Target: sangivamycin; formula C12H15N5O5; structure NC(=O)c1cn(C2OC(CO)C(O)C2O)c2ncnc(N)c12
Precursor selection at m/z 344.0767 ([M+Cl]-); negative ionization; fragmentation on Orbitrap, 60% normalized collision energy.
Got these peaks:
133.0512	156	C5H9O4-
159.0305	160
176.0567	999
